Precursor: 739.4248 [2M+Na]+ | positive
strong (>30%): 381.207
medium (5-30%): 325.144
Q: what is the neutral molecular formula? C20H27FN4O. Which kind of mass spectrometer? Bruker timsTOF Pro 2. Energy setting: 60 eV. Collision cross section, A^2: 290.5.
